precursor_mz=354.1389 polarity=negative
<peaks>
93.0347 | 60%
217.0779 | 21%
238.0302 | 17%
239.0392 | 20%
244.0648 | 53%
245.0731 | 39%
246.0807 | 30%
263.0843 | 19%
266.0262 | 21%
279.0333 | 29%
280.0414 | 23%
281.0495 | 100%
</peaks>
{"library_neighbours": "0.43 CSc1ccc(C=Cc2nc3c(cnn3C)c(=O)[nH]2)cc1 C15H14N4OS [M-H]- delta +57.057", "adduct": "[M-H]-", "neutral_mass": "355.1451", "formula": "C20H22ClN3O", "class": "Aminoquinolines and derivatives", "smiles": "CCN(CC)Cc1cc(Nc2ccnc3cc(Cl)ccc23)ccc1O", "name": "amodiaquine", "instrument": "Orbitrap ID-X", "collision_energy": "NCE 60"}
